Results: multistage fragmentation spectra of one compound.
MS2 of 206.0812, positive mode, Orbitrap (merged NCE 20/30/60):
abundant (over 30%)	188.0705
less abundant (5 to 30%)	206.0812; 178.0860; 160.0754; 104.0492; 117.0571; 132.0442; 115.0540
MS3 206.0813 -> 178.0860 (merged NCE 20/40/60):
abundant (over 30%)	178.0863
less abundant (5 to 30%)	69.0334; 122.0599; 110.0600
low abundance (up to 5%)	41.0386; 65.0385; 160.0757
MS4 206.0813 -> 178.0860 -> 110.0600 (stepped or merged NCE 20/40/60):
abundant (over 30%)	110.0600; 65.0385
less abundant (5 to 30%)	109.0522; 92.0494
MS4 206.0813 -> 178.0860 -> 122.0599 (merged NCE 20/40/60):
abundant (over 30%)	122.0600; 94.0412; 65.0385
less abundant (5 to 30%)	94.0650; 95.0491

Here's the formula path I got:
C11H12NO3+ -(CO)-> C10H12NO2+ -(C4H4O)-> C6H8NO+
C11H12NO3+ -(CO)-> C10H12NO2+ -(C3H4O)-> C7H8NO+
- What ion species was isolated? [M+H]+
- Elemental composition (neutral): C11H11NO3
- Enter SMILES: O=C(O)c1cccc(N2CCCC2=O)c1
- Proposed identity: 3-(2-oxopyrrolidin-1-yl)benzoic acid
